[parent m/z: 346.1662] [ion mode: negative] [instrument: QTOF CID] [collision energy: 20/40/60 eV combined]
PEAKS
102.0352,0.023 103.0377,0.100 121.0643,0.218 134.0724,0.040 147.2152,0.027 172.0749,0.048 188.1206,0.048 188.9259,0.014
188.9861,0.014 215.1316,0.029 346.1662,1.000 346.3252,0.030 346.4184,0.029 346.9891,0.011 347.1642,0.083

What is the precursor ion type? [M-H]-
Give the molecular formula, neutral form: C20H21N5O
Give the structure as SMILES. N#Cc1ccc(C(=O)N2CC(c3nc(C4CC4)n[nH]3)C(C3CC3)C2)cc1
